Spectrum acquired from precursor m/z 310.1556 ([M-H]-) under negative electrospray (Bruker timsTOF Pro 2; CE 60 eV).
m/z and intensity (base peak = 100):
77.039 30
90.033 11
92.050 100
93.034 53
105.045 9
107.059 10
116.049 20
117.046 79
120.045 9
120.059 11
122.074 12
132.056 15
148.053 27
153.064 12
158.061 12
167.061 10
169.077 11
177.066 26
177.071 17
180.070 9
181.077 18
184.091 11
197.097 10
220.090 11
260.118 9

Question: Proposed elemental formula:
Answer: C18H21N3O2
Question: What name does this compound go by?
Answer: N-(3-cyclopropyl-1-phenyl-1H-pyrazol-5-yl)oxane-4-carboxamide
Question: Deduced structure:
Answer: C1CC1c1cc(NC(=O)C2CCOCC2)n(-c2ccccc2)n1
